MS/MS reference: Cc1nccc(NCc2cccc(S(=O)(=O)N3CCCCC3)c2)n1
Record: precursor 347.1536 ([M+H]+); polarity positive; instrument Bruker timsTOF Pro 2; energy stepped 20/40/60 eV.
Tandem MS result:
347.1541:100[C17H23N4O2S+] 238.0899:6[C12H16NO2S+] 199.1111:34 190.1228:5 155.0168:5[C7H7O2S+] 91.0543:36[C7H7+] 90.0464:8[C7H6+] 84.0810:7[C5H10N+]
